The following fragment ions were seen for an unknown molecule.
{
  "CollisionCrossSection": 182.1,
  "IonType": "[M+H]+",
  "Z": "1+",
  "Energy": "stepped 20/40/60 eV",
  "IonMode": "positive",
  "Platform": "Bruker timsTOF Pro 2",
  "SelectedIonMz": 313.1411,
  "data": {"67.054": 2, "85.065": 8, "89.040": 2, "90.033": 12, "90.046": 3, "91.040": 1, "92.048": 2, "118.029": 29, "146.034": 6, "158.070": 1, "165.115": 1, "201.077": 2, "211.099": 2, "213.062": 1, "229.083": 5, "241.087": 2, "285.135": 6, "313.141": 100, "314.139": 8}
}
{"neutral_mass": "312.1335", "precursor_ion": "C15H17N6O2+", "formula": "C15H16N6O2", "smiles": "O=C(Nc1cnn(CC2CCCO2)c1)c1ccc2[nH]nnc2c1"}
